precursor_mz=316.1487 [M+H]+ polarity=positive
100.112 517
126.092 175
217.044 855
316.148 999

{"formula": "C17H21N3OS", "groups": "urea; benzene ring; piperidine; thiazole", "smiles": "CC1CCCN(C(=O)Nc2ncc(Cc3ccccc3)s2)C1", "instrument": "Bruker timsTOF Pro 2", "collision_energy": "20 eV", "ccs": "181.0"}
